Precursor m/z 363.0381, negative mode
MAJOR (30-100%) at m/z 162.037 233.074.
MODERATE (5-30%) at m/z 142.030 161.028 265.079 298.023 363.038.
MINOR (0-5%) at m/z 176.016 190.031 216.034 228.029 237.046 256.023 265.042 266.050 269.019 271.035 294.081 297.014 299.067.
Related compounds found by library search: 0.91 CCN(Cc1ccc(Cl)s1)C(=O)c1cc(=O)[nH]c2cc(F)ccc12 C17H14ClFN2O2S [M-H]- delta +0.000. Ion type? [M-H]-. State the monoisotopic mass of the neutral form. 364.0449. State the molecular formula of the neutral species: C17H14ClFN2O2S. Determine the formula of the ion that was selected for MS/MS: C17H13ClFN2O2S-. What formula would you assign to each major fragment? 297.014 C15H6FN2O2S-; 271.035 C14H8FN2OS-; 269.019 C14H6FN2OS-; 233.074 C12H10FN2O2-; 162.037 C9H5FNO-; 142.030 C9H4NO-. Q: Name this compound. N-[(5-chlorothiophen-2-yl)methyl]-N-ethyl-6-fluoro-2-oxo-1,2-dihydroquinoline-4-carboxamide. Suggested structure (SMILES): CCN(Cc1ccc(Cl)s1)C(=O)c1cc(=O)[nH]c2ccc(F)cc12. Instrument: Bruker timsTOF Pro 2. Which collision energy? 40 eV. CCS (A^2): 183.2.
